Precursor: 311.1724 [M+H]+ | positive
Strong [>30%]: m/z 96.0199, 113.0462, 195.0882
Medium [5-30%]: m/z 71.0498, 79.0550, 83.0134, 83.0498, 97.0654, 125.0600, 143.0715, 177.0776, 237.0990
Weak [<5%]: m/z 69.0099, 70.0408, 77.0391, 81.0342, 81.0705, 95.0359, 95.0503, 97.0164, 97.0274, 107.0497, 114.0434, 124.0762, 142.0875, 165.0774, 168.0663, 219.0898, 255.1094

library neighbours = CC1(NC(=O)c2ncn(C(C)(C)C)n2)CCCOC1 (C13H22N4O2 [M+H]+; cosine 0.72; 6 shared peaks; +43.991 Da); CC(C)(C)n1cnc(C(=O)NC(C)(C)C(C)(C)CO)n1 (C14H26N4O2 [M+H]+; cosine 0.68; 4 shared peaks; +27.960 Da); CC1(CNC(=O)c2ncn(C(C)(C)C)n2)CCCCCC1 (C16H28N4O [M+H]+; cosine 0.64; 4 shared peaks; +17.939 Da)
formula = C14H22N4O4
smiles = CC(C)(C)n1cnc(C(=O)NC2(CC(=O)O)CCCOC2)n1
instrument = Bruker timsTOF Pro 2
collision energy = 40 eV
ccs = 175.4
